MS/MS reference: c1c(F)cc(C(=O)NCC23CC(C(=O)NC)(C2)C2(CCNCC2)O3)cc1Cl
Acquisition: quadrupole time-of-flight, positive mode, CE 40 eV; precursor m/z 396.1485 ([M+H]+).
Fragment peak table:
(91.055) 101; (117.071) 128; (119.087) 386; (128.991) 58; (135.081) 40; (145.066) 116; (146.098) 216; (148.113) 136; (156.986) 1000; (157.066) 36; (162.092) 109; (164.110) 52; (174.093) 468; (176.108) 371; (198.013) 66; (290.076) 78; (318.070) 129; (319.101) 75; (349.111) 54; (367.122) 36
